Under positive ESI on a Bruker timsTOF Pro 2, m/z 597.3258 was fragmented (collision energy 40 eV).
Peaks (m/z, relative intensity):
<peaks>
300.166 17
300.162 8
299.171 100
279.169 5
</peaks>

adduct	[2M+H]+
formula	C14H20F2N4O
precursor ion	C28H41F4N8O2+
